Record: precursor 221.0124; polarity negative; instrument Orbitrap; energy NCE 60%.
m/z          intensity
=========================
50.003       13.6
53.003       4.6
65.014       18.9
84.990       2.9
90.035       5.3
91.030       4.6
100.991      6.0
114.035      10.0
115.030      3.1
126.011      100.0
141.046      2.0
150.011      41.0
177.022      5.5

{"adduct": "[M-H]-", "formula": "C10H7ClN2O2", "name": "1-(3-chlorophenyl)-1H-pyrazole-4-carboxylic acid", "smiles": "O=C(O)c1cnn(-c2cccc(Cl)c2)c1"}
